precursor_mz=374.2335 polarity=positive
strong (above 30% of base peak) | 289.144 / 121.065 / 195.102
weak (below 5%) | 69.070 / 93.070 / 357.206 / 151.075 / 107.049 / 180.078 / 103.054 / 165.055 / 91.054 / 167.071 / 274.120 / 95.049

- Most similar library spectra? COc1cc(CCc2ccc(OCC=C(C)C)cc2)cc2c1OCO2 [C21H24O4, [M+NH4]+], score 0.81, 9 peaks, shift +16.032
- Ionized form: [M+NH4]+
- What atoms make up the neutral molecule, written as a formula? C22H28O4
- Peak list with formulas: 289.144 C17H21O4+, 195.102 C11H15O3+, 121.065 C8H9O+, 93.070 C7H9+, 69.070 C5H9+
- Substructure-indicative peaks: 121.065 = methoxybenzyl; 107.049 = hydroxybenzyl; 69.070 = prenyl cation
- Assign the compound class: Phenylpropanoids and polyketides / Stilbenes
- Detected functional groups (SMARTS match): methoxy, benzene ring, prenyl
- Propose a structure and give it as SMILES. COc1c(OC)cc(CCc2ccc(OCC=C(C)C)cc2)cc1OC
- Instrument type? Orbitrap ID-X
- Collision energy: stepped or merged NCE 20/30/60
